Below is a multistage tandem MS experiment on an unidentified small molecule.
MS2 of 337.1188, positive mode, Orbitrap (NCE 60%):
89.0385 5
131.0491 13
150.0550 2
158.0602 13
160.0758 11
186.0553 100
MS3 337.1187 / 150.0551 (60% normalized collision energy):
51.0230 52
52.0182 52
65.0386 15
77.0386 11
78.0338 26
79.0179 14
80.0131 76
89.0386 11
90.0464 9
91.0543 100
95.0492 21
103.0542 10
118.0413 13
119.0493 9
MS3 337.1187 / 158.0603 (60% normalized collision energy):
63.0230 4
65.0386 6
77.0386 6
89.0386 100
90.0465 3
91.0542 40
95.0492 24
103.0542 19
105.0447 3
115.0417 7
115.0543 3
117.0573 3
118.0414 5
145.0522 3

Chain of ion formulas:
C19H17N2O4+, minus C11H9NO2 gives C8H8NO2+
C19H17N2O4+, minus C9H9NO3 gives C10H8NO+
Adduct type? [M+H]+. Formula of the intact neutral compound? C19H16N2O4. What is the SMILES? Cn1cc(C(=O)Nc2ccc3c(c2)OCCO3)c2ccccc2c1=O. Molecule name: CeMMEC1.
